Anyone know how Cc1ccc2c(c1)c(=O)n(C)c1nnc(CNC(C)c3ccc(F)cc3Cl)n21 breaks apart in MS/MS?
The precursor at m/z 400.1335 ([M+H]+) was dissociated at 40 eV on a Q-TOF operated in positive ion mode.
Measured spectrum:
# Low abundance (<5%)
130.066 [C9H8N+]; 159.059
# Less abundant (5-30%)
158.061; 199.087; 244.120 [C12H14N5O+]
# Abundant (>30%)
157.022 [C8H7ClF+]; 215.094; 227.093 [C12H11N4O+]
